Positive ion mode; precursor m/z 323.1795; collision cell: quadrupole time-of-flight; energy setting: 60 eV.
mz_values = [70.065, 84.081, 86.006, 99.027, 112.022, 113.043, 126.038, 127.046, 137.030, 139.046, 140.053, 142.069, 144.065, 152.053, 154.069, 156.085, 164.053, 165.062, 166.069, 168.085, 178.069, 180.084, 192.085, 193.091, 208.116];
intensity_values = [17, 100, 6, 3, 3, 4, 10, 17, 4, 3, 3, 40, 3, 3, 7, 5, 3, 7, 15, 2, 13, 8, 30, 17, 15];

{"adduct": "[M+H]+", "neutral_mass": "322.1715", "precursor_ion": "C17H27N2O2S+", "fragments": "208.116 C12H18NS+; 193.091 C11H15NS+; 192.085 C11H14NS+; 166.069 C9H12NS+; 142.069 C7H12NS+; 127.046 C6H9NS+; 84.081 C5H10N+; 70.065 C4H8N+", "diagnostic_ions": "84.081 = tetrahydropyridinium (piperidine type)", "formula": "C17H26N2O2S", "rdbe": "6", "groups": "amide, piperidine, thiazole", "smiles": "CC(C)(C)c1csc(C2CCCCN2C(=O)C2CCOC2)n1"}
